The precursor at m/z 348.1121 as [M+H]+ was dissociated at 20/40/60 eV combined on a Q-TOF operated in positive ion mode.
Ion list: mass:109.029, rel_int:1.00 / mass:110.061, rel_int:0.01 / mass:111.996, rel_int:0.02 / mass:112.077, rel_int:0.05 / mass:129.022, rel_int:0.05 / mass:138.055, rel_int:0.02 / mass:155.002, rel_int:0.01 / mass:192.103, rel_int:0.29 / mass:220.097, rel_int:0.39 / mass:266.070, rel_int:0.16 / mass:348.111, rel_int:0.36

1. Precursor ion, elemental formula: C17H19ClN3O3+
2. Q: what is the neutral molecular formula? C17H18ClN3O3
3. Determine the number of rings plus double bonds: 10
4. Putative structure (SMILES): Cc1ccc(C(=O)N2CCC(C(=O)Nc3ccc(Cl)cn3)CC2)o1
